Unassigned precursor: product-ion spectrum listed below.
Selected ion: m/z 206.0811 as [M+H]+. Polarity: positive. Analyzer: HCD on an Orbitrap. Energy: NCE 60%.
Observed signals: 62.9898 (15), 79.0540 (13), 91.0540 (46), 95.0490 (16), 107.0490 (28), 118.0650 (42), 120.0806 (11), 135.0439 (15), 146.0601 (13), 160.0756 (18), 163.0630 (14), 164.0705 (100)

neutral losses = CH2O2 (formic acid (or H2O + CO)) to 160.0756
formula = C11H11NO3
smiles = C1(=O)CCc2cc(C(=O)O)ccc2N1C
name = 1-methyl-2-oxo-1,2,3,4-tetrahydroquinoline-6-carboxylic acid
